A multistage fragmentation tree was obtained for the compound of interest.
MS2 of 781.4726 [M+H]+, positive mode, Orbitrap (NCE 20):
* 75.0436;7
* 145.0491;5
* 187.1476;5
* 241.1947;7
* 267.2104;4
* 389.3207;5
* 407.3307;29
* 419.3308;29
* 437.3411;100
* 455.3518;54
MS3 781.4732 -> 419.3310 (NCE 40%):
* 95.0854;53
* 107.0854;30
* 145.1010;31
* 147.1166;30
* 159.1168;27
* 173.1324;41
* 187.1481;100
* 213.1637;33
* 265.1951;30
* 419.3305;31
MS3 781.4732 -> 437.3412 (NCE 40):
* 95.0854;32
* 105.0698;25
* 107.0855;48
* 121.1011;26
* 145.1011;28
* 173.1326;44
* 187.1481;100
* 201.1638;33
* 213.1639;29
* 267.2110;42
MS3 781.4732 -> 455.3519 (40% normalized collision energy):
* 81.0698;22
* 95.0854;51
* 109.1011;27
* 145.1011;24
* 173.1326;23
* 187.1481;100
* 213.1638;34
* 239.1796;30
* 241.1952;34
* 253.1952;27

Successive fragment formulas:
C42H69O13+ -(C12H26O12)-> C30H43O+
C42H69O13+ -(C12H24O11)-> C30H45O2+
C42H69O13+ -(C12H22O10)-> C30H47O3+
So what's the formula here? C42H68O13. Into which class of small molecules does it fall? Lipids and lipid-like molecules / Prenol lipids. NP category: Terpenoids / Triterpenoids. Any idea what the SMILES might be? CC1OC(OC2CCC3(C)C(CCC4(C)C3C=CC3=C5CC(C)(C)CCC5(CO)C(O)CC34C)C2(C)CO)C(O)C(OC2OC(CO)C(O)C(O)C2O)C1O. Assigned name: saikosaponin B. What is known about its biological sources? Bupleurum falcatum, Bupleurum smithii, Bupleurum chinense.
